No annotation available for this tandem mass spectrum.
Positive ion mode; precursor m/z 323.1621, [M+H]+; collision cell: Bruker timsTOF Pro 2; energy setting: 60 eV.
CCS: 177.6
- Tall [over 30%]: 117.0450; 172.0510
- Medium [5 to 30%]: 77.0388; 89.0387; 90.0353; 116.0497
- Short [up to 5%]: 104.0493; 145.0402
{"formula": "C17H18N6O", "smiles": "C1CCN(C(=O)c2cnn(-c3ccccc3)n2)CC1n1cccn1"}
